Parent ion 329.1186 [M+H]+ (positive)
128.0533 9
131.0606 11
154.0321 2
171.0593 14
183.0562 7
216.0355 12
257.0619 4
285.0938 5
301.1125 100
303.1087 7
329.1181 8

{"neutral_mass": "328.1106", "candidate_formulas": "C15H16N6OS (+2.1 ppm), C17H14F2N4O (-6.8 ppm), C19H18ClFN2 (-8.9 ppm), C16H21FO4S (-9.6 ppm); 66 CHNOPSFCl formulas within 10 ppm", "formula": "C15H16N6OS", "fragments": "285.0938 C13H13N6S+; 257.0619 C11H9N6S+; 171.0593 C7H11N2OS+; 128.0533 C6H10NS+", "smiles": "CCCc1ncc(C(=O)NCc2ccc(-c3nnn[nH]3)cc2)s1", "instrument": "Bruker timsTOF Pro 2", "collision_energy": "20 eV", "ccs": "191.3"}
